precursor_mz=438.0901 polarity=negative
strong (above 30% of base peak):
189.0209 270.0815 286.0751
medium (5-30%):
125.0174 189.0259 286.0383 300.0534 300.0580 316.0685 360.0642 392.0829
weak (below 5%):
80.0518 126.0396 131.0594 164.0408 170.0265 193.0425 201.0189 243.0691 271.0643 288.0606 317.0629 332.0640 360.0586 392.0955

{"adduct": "[M+HCOO]-", "candidate_formulas": "C18H20ClN3O3S (+1.3 ppm), C15H18ClF2N3O5 (+4.1 ppm), C19H18F2NO4P (-5.7 ppm), C14H15F4N5O2S (+9.3 ppm); 167 CHNOPSFCl formulas within 10 ppm", "formula": "C18H20ClN3O3S", "fragments": "392.0829 C18H19ClN3O3S-; 360.0586 C17H15ClN3O2S-; 332.0640 C16H15ClN3OS-; 316.0685 C16H15ClN3S-; 300.0534 C15H11ClN3O2-; 286.0751 C15H13ClN3O-; 286.0383 C14H9ClN3O2-", "smiles": "COC(=O)C1(NC(=O)c2cnn(Cc3ccccc3Cl)c2)CCSCC1", "instrument": "Bruker timsTOF Pro 2", "collision_energy": "40 eV", "ccs": "202.2"}
